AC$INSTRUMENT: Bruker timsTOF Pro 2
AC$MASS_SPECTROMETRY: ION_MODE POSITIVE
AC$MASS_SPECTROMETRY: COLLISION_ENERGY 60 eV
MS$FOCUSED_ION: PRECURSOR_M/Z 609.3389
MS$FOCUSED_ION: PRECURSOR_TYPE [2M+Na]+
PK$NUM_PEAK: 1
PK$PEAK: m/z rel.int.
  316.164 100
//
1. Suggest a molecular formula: C15H23N3O3
2. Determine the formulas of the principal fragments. 316.164 C15H23N3NaO3+
